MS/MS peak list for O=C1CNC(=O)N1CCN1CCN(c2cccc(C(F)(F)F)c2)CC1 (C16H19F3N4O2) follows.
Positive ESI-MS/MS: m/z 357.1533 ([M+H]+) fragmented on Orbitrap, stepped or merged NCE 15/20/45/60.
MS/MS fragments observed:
44.049 78
56.013 60
56.049 95
70.028 33
84.080 35
99.055 819
119.073 25
127.050 598
172.037 29
188.068 168
228.087 51
357.153 999
